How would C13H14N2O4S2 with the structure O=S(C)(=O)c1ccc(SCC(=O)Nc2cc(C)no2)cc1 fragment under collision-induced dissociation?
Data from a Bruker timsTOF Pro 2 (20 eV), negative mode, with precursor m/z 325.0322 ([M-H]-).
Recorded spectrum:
STRONG [above 30% of base peak]: 186.989 [C7H7O2S2-], 251.049, 325.032 [C13H13N2O4S2-] | MEDIUM [5-30%]: 114.002, 198.990 [C8H7O2S2-], 201.005 [C8H9O2S2-], 226.984 [C9H7O3S2-], 244.011 [C9H10NO3S2-] | WEAK [below 5%]: 170.029
